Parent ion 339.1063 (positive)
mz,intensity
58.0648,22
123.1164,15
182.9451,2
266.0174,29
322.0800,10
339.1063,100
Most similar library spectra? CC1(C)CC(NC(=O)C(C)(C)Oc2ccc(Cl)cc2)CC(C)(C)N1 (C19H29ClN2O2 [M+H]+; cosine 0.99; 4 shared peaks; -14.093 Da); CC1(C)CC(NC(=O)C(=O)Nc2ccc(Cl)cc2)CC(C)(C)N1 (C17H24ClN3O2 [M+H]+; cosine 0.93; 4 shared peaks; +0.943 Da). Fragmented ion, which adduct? [M+H]+. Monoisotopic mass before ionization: 338.0994. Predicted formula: C16H23BrN2O. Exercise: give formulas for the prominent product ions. 322.0800 C16H21BrNO+, 266.0174 C12H13BrNO+, 123.1164 C9H15+, 58.0648 C3H8N+. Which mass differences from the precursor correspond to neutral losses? H3N (ammonia) to 322.0800. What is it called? 3-bromo-N-(2,2,6,6-tetramethylpiperidin-4-yl)benzamide. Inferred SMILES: CC1(C)CC(NC(=O)c2cccc(Br)c2)CC(C)(C)N1. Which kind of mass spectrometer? Orbitrap ID-X. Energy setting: NCE 20.
